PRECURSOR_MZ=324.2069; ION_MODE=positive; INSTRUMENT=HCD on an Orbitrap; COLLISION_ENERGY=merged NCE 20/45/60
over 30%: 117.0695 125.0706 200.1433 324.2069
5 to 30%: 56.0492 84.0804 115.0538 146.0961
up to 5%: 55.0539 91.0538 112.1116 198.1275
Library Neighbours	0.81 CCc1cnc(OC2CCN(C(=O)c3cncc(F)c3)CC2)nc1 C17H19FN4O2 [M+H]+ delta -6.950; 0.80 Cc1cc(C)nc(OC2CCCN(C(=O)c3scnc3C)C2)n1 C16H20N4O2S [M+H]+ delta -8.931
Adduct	[M+H]+
Formula	C20H25N3O
Fragments	200.1433 C14H18N+, 125.0706 C6H9N2O+, 117.0695 C9H9+
Diagnostic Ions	91.0538 = benzyl/tropylium, 84.0804 = tetrahydropyridinium (piperidine type)
Groups	tertiary amine, benzene ring, piperidine, pyrimidine
Smiles	CCc1cnc(OC2CCN(C3Cc4ccccc4C3)CC2)nc1
